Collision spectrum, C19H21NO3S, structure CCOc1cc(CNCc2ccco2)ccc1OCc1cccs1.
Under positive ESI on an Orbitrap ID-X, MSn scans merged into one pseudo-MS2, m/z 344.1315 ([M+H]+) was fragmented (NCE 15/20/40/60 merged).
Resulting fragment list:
44.9793 138
53.0385 271 C4H5+
68.9792 28
97.0104 999 C5H5S+
201.0367 21 C12H9OS+
247.0788 30 C14H15O2S+
